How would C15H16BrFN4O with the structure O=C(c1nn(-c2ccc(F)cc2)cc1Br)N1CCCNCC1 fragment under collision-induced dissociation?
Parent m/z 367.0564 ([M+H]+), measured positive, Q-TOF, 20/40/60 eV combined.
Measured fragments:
(95.030; 50)[C6H4F+] (133.033; 41) (159.036; 47)[C9H4FN2+] (160.045; 380)[C9H5FN2+] (187.055; 22) (211.952; 24) (265.973; 89)[C10H6BrFN3+] (266.957; 999)[C10H5BrFN2O+] (309.999; 32)[C12H10BrFN3O+] (324.015; 235)[C13H12BrFN3O+] (367.057; 728)[C15H17BrFN4O+]
CCS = 178.5
